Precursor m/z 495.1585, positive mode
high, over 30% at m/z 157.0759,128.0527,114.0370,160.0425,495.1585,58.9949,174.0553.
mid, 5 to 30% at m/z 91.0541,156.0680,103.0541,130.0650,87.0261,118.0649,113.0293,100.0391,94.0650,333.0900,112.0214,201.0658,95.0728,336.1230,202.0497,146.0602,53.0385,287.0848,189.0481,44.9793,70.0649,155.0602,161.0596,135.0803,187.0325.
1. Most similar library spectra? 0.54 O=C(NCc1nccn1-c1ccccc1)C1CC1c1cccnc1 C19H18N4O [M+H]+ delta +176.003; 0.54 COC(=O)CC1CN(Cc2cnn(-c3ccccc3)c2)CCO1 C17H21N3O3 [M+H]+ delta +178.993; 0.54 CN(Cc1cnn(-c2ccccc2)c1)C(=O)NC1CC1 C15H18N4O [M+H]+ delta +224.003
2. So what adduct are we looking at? [M+H]+
3. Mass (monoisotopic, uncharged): 494.1512
4. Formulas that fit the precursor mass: C26H26N2O6S (+0.1 ppm), C16H25Cl2F5N8 (+2.6 ppm), C21H21F3N6O5 (-2.7 ppm), C22H20ClFN10O (+3.7 ppm), C22H26N2O11 (-4.9 ppm); 209 CHNOPSFCl formulas within 5 ppm
5. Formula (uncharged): C26H26N2O6S
6. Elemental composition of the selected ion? C26H27N2O6S+
7. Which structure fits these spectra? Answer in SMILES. CC1(C)SC2C(NC(=O)C(C(=O)Oc3ccc4c(c3)CCC4)c3ccccc3)C(=O)N2C1C(=O)O
8. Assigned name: Carindacillin
9. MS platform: Orbitrap ID-X, MSn scans merged into one pseudo-MS2
10. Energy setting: stepped or merged NCE 20/40/45/60
